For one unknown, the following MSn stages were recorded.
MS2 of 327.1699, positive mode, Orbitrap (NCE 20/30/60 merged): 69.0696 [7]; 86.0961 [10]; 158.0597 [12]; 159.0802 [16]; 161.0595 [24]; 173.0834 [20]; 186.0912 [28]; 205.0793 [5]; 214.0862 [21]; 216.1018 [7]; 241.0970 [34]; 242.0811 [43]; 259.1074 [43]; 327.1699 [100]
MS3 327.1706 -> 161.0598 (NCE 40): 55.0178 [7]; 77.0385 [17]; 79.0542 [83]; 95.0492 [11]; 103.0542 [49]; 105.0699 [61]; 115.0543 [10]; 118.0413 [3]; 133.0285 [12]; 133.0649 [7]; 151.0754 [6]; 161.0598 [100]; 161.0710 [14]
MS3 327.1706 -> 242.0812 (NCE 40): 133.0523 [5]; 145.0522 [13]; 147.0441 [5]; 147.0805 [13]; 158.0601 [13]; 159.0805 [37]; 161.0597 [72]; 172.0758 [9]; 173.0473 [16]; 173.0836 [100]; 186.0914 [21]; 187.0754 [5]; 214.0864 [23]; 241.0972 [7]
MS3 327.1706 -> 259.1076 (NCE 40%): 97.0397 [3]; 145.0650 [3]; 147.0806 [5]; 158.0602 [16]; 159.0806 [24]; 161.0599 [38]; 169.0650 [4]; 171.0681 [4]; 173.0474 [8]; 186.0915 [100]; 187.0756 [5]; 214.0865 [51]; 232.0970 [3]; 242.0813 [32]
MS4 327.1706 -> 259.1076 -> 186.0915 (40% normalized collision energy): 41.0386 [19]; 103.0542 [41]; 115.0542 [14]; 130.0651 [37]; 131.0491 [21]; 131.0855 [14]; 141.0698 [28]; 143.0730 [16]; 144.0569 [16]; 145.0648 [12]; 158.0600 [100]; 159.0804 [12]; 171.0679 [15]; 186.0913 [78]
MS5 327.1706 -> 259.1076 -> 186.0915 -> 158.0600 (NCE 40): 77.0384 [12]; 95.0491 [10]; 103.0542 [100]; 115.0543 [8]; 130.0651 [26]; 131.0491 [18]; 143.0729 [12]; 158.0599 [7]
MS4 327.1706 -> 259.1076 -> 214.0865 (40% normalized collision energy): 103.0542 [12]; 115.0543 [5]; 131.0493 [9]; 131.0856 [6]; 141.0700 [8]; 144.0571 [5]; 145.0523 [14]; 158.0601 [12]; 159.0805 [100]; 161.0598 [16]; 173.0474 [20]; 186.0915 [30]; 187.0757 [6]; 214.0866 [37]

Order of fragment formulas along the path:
C19H23N2O3+ -(C5H11N)-> C14H12NO3+
C19H23N2O3+ -(C5H8)-> C14H15N2O3+ -(C2H3NO2)-> C12H12NO+ -(C2H4)-> C10H8NO+
C19H23N2O3+ -(C5H8)-> C14H15N2O3+ -(CH3NO)-> C13H12NO2+
How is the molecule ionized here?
[M+H]+
State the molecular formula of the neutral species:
C19H22N2O3
Deduced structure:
N(C(=O)Cc1cc(-c2ccc3c(c2)CC(C)O3)on1)C1CCCC1
